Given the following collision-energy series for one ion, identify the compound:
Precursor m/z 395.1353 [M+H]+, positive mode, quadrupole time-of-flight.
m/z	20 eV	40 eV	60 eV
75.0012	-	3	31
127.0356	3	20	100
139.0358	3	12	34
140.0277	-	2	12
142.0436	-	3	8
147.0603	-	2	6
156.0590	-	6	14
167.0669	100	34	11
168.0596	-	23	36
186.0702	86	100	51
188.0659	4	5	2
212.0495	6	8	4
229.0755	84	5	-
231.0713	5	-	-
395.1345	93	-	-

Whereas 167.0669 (C10H9F2+) is the most intense fragment under gentle conditions, 127.0356 (C7H5F2+) prevails under harsh ones.
fragments: 229.0755 C8H13N4O2S+; 167.0669 C10H9F2+; 156.0590 C6H10N3S+; 140.0277 C5H6N3S+; 139.0358 C8H5F2+; 127.0356 C7H5F2+
formula: C18H20F2N4O2S
smiles: O=C(Nc1nnc(C2CCOCC2)s1)NC1(c2ccc(F)cc2F)CCC1
name: 3-[1-(2,4-difluorophenyl)cyclobutyl]-1-[5-(oxan-4-yl)-1,3,4-thiadiazol-2-yl]urea
